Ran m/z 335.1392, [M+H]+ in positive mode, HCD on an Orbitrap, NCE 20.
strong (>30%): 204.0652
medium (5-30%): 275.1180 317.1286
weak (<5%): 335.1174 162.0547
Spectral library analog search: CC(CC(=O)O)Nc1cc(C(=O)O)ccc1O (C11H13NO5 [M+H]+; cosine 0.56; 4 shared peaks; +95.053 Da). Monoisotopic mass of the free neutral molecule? 334.1317. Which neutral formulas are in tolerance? C20H18N2O3 (+0.5 ppm), C18H20F2N2S (+1.2 ppm), C10H16F2N8O3 (+1.7 ppm), C13H24ClN4O2P (-1.8 ppm), C15H19ClN6O (+3.1 ppm); 32 CHNOPSFCl formulas within 5 ppm. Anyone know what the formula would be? C20H18N2O3. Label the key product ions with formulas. 317.1286 C20H17N2O2+; 275.1180 C18H15N2O+; 204.0652 C11H10NO3+. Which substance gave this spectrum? 3-[1-(2-methyl-1H-indol-3-yl)-3-oxo-1,3-dihydro-2H-isoindol-2-yl]propanoic acid. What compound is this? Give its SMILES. Cc1[nH]c2ccccc2c1C1c2ccccc2C(=O)N1CCC(=O)O.
